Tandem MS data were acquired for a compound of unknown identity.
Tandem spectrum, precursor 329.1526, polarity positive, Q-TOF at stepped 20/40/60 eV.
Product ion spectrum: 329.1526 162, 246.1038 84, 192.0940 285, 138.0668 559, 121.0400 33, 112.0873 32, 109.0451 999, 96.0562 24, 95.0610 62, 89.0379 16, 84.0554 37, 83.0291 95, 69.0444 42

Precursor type [M+H]+; M(neutral) = 329.1526 - 1.0073 = 328.1453 Da.
Even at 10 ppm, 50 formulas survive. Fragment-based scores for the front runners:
C16H17FN6O +1.6 ppm, 100%
C13H18F2N6O2 -1.8 ppm, 96%
C15H21FN2O5 +5.7 ppm, 96%
Going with C16H17FN6O here - most fragments fit it, +1.6 ppm off, RDBE 11.
Peak-by-peak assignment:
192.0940 C10H11FN3+, loss of C6H7N3O
138.0668 C6H8N3O+, loss of C10H10FN3
121.0400 C6H5N2O+, loss of C10H13FN4
112.0873 C5H10N3+, loss of C11H8FN3O
109.0451 C7H6F+, loss of C9H12N6O; fluorobenzyl
84.0554 C3H6N3+, loss of C13H12FN3O
69.0444 C3H5N2+, loss of C13H13FN4O
Putative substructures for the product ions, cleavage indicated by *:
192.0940 *Nc1ccnn1Cc1ccc(F)cc1
138.0668 *C(=O)Nc1c(C)n[nH]c1C
112.0873 *Nc1c(C)n[nH]c1C
109.0451 *Cc1ccc(F)cc1
Identified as Cc1n[nH]c(C)c1NC(=O)Nc1ccnn1Cc1ccc(F)cc1 (molecular formula C16H17FN6O).
